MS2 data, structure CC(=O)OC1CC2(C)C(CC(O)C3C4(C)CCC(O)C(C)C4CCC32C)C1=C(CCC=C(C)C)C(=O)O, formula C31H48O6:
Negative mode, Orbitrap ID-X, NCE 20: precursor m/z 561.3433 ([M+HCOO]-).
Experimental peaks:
# Tall (>30%)
515.335 [C31H47O6-]
# Medium (5-30%)
59.014 [C2H3O2-] 221.154 [C14H21O2-] 393.315 [C28H41O-] 455.315 [C29H43O4-] 471.345 [C30H47O4-] 473.325 [C29H45O5-]
# Short (<5%)
425.305 [C28H41O3-]
